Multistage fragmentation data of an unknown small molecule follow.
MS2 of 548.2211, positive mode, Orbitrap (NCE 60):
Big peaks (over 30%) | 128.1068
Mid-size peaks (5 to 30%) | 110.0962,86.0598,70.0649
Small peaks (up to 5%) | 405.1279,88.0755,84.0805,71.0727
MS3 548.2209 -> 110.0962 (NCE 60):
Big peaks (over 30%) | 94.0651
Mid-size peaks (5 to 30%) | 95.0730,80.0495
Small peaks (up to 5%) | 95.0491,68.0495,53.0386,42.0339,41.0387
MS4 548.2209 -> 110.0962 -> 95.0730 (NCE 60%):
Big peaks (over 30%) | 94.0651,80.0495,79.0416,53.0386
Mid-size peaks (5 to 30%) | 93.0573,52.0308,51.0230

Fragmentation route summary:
C30H34N3O5S+ -(C23H22N2O5S)-> C7H12N+ -(CH3)-> C6H9N+
adduct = [M+H]+
formula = C30H33N3O5S
class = 1-benzothiopyrans
smiles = N(C(=O)CN1CC(C)OC(C)C1)c1ccc2c(c1)Cc1cccc(-c3cc(=O)cc(N4CCOCC4)o3)c1S2
